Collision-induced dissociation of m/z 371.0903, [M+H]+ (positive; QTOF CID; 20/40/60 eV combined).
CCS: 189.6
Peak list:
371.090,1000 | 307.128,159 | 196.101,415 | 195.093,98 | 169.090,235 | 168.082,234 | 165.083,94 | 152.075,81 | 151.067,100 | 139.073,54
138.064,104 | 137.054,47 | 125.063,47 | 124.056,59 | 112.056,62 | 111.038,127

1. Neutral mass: 370.0821
2. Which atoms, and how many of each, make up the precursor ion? C16H20FN2O3S2+
3. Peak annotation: 195.093 C10H12FN2O+, 168.082 C9H11FNO+, 151.067 C8H8FN2+
4. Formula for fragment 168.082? C9H11FNO+
5. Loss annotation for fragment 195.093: C6H8O2S2
6. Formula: C16H19FN2O3S2
7. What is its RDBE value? 8
8. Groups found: aniline nitrogen; sulfonamide; benzene ring; morpholine; thiophene; aryl fluoride
9. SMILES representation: Cc1cc(S(=O)(=O)Nc2cc(F)cc(N3CCOCC3)c2)c(C)s1
